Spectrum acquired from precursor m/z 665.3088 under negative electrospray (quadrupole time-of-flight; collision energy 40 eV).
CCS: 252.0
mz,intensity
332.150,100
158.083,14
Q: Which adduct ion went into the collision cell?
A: [2M-H]-
Q: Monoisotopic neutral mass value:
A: 333.1576
Q: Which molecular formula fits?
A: C18H23NO5
Q: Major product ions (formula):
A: 332.150 C18H22NO5-, 158.083 C7H12NO3-
Q: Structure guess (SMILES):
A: C(NC(=O)C1COc2cc(C)c(C)cc21)C1(C(=O)O)CCOCC1
